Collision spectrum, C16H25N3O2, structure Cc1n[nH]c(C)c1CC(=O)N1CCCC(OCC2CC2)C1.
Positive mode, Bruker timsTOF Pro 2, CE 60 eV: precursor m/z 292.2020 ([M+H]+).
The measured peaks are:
# Major (>30%)
109.077
# Moderate (5-30%)
68.050; 82.065; 84.081
# Minor (<5%)
80.050; 137.072
CCS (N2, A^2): 175.0
